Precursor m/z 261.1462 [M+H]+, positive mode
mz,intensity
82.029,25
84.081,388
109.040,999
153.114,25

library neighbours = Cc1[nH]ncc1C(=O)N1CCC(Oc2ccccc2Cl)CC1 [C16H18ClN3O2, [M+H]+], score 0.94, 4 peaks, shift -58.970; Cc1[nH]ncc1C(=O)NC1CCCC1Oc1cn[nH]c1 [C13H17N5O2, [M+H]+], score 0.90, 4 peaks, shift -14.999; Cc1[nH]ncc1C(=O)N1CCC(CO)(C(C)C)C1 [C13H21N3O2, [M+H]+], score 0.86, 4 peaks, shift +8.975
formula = C12H16N6O
groups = amide; piperidine; pyrazole
smiles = Cc1[nH]ncc1C(=O)N1CCCC(n2ccnn2)C1
name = 1-(5-methyl-1H-pyrazole-4-carbonyl)-3-(1H-1,2,3-triazol-1-yl)piperidine
instrument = Bruker timsTOF Pro 2
collision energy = 40 eV
ccs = 156.6
